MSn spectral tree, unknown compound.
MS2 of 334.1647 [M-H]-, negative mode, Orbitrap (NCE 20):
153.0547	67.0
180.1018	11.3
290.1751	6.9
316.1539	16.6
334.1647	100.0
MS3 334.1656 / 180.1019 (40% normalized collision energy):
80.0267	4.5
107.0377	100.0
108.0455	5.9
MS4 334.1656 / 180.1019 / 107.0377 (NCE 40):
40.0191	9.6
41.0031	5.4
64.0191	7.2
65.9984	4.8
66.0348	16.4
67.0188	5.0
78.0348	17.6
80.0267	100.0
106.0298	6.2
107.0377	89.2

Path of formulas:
C18H24NO5-, minus C8H10O3 gives C10H14NO2-, minus C4H9O gives C6H5NO-
formula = C18H25NO5
smiles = CCOCCOc1cccc(NC(=O)C2CCCCC2C(=O)O)c1
